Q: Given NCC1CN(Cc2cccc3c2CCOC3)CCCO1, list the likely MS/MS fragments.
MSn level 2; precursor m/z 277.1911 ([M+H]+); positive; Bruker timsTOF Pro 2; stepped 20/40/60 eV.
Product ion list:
intense (30-100%): 115.0549,117.0706,147.0814,277.1916
moderate (5-30%): 91.0549,260.1651
faint (0-5%): 100.0762,119.0864
Ion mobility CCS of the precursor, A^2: 161.7
